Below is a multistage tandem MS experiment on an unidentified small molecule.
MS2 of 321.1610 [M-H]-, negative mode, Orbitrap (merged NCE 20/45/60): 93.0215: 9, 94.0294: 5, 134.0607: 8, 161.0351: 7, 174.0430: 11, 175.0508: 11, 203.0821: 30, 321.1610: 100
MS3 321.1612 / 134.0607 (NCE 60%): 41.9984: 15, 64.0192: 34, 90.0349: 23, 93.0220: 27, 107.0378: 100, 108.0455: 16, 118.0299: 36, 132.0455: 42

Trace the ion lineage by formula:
C20H21N2O2-, minus C12H13NO gives C8H8NO-
- Based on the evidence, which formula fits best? C20H22N2O2
- Give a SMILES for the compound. Cc1ccccc1C1CC(N(C(=O)c2cncc(O)c2)C2CC2)C1
